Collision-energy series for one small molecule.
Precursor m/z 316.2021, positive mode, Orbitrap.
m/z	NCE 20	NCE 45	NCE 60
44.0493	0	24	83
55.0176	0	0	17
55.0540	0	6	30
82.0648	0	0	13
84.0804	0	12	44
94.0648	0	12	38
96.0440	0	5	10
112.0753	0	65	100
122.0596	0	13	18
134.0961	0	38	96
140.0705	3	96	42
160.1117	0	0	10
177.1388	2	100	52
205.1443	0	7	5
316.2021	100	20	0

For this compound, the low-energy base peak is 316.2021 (C18H26N3O2+) and the high-energy base peak is 112.0753 (C6H10NO+).
ADDUCT	[M+H]+
FRAGMENTS	177.1388 C11H17N2+; 160.1117 C11H14N+; 140.0705 C7H10NO2+; 134.0961 C9H12N+; 122.0596 C7H8NO+; 112.0753 C6H10NO+; 94.0648 C6H8N+; 84.0804 C5H10N+
FORMULA	C18H25N3O2
SMILES	CN1CCC(C(=O)N2CCC(Cc3cccnc3)CC2)CC1=O
